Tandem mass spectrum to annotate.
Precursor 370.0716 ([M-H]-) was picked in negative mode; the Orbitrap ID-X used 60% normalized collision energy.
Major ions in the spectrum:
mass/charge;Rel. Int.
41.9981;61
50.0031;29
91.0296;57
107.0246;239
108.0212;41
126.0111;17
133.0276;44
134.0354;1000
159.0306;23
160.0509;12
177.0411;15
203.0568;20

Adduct [M-H]- -> M = 370.0716 + 1.0073 = 371.0789 Da
68 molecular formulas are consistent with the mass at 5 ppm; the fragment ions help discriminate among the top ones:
C12H11F2N7O5 -0.3 ppm, 100%
C14H17N3O7S +0.4 ppm, 100%
C17H14ClN5O3 +1.0 ppm, 100%
Fragment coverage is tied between C17H14ClN5O3 and C12H11F2N7O5; the assignment is C17H14ClN5O3 (+1.0 ppm, RDBE 13).
Fragment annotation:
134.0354 C6H4N3O-, loss of C11H9ClN2O2
107.0246 C5H3N2O-, loss of C12H10ClN3O2
41.9981 CNO-, loss of C16H13ClN4O2; cyanate
Substructure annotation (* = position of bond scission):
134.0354 *c1ccc2[nH]c(=O)[nH]c2n1
ID: O=C(NC1CCN(c2cccc(Cl)c2)C1=O)c1ccc2[nH]c(=O)[nH]c2n1  FORMULA: C17H14ClN5O3
